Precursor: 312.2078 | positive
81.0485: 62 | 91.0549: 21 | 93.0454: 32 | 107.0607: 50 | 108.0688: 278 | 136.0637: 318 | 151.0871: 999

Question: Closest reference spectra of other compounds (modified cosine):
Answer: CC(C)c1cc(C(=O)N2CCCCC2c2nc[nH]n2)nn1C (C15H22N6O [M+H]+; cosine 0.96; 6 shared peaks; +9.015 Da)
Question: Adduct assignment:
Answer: [M+H]+
Question: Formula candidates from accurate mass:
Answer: C19H25N3O (+2.4 ppm), C18H30ClNO (-3.4 ppm), C14H25F4N3 (+6.6 ppm), C15H31ClFNO2 (-7.1 ppm); 15 CHNOPSFCl formulas within 10 ppm
Question: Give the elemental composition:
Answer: C19H25N3O
Question: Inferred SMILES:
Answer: CC(C)c1cc(C(=O)N2CCCC2Cc2ccccc2)nn1C
Question: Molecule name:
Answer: 3-(2-benzylpyrrolidine-1-carbonyl)-1-methyl-5-(propan-2-yl)-1H-pyrazole
Question: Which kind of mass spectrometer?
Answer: Bruker timsTOF Pro 2
Question: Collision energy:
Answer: 60 eV
Question: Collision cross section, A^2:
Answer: 176.7
